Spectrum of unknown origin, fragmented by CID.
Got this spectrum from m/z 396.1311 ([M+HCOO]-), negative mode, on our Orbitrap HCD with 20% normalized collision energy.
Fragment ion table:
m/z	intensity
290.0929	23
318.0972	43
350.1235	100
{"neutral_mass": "351.1331", "precursor_ion": "C19H18N5O5-", "formula": "C18H17N5O3", "rdbe": "13", "groups": "ester, amide, methoxy, benzene ring", "smiles": "COC(=O)C(Cc1ccccc1)NC(=O)c1cccc(-n2cnnn2)c1"}
